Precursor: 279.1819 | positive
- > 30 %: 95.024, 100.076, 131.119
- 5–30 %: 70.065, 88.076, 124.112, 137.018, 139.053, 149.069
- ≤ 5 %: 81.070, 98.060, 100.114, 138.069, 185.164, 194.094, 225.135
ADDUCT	[M+H]+
FORMULA	C14H22N4O2
FRAGMENTS	131.119 C6H15N2O+; 100.076 C5H10NO+; 95.024 C4H3N2O+
SMILES	CN(CC1CC1)CC1CN(C(=O)c2cn[nH]c2)CCO1
NAME	(cyclopropylmethyl)(methyl){[4-(1H-pyrazole-4-carbonyl)morpholin-2-yl]methyl}amine
INSTRUMENT	Bruker timsTOF Pro 2
COLLISION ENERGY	40 eV
CCS	162.7
